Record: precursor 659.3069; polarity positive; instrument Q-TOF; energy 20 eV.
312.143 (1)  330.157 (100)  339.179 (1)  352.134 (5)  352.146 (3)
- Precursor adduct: [2M+H]+
- Suggest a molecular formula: C16H19N5O3
- Major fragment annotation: 330.157 C16H20N5O3+
